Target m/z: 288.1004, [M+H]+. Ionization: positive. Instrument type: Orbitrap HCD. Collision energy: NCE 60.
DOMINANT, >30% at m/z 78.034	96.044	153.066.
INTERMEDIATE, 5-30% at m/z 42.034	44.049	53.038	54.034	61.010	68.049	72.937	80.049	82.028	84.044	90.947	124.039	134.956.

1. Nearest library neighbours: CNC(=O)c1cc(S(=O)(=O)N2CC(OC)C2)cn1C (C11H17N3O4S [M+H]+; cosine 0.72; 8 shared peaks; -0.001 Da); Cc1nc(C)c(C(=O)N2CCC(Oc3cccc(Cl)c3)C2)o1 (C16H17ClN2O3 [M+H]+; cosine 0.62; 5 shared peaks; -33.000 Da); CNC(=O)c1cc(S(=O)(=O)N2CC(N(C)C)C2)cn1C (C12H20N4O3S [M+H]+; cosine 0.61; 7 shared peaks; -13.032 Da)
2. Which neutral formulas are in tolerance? C8H15F2N3O6 (+0.8 ppm), C12H18FN3S2 (+1.8 ppm), C11H17N3O4S (-3.0 ppm), C11H20ClF2NOS (+3.1 ppm), C7H10F5N7 (+4.7 ppm); 20 CHNOPSFCl formulas within 5 ppm
3. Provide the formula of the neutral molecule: C11H17N3O4S
4. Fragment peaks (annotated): 80.049 C5H6N+, 78.034 C5H4N+, 68.049 C4H6N+, 54.034 C3H4N+, 42.034 C2H4N+
5. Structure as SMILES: CNC(=O)c1cc(S(=O)(=O)N2CC(CO)C2)cn1C
